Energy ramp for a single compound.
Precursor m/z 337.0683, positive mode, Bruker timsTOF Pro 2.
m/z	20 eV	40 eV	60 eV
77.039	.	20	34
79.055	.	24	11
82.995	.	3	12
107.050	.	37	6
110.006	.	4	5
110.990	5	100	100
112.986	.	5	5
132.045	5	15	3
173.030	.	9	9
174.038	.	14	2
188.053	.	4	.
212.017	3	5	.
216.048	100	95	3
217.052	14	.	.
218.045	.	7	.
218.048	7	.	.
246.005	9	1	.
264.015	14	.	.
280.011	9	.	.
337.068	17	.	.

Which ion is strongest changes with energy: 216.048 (C12H10NOS+) at the low end, 110.990 (C5H3OS+) at the high end.
How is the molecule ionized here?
[M+H]+
Major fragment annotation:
264.015 C12H10NO2S2+, 216.048 C12H10NOS+, 174.038 C10H8NS+, 132.045 C8H6NO+, 110.990 C5H3OS+, 82.995 C4H3S+, 77.039 C6H5+
Neutral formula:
C15H16N2O3S2
Proposed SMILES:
Cc1c(NC(=O)c2ccsc2)cccc1S(=O)(=O)NC1CC1
